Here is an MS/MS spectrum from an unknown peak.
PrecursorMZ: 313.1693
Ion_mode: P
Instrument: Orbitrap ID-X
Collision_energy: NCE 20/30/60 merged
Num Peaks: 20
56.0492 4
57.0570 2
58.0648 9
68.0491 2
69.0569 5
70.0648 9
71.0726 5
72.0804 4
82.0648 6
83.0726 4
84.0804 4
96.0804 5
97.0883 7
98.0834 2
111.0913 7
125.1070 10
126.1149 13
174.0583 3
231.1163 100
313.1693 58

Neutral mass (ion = [M+H]+): 313.1693 - 1.0073 = 312.1620 Da.
Formula: C14H24N4O2S, +0.1 ppm, RDBE 5 (one of 13 candidates at 5 ppm).
The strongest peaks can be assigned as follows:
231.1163 C10H19N2O2S+, loss of C4H6N2
126.1149 C7H14N2+, loss of C7H11N2O2S
125.1070 C7H13N2+, loss of C7H12N2O2S
70.0648 C4H8N+, loss of C10H17N3O2S
58.0648 C3H8N+, loss of C11H17N3O2S
Substructure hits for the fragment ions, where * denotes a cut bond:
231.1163 *CCN1CCCN(S(=O)(=O)C2CC2)CC1
126.1149 *CCN1CCCN(*)CC1
125.1070 *CCN1CCCN(*)CC1
The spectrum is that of 1-(cyclopropanesulfonyl)-4-[2-(4-methyl-1H-pyrazol-1-yl)ethyl]-1,4-diazepane, C14H24N4O2S, SMILES c1nn(CCN2CCCN(S(=O)(=O)C3CC3)CC2)cc1C.
